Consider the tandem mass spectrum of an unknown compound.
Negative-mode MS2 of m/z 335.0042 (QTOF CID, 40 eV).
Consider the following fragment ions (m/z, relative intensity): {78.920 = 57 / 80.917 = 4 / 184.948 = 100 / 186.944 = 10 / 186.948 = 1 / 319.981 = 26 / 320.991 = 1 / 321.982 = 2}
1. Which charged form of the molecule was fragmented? [M-H]-
2. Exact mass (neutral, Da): 336.0110
3. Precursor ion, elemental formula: C14H12BrN2O3-
4. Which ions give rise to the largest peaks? 319.981 C13H9BrN2O3-; 184.948 C6H4BrNO-; 78.920 Br-
5. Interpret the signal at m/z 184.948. C6H4BrNO-
6. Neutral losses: CH3 (a methyl radical) to 319.981
7. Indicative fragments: 78.920 = bromide
8. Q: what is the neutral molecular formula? C14H13BrN2O3
9. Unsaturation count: 9
10. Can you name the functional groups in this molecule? amide, methoxy, benzene ring, pyridine, aryl bromide
11. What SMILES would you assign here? C(=O)(Nc1ccc(OC)c(Br)c1)c1ccc(C)[nH]c1=O
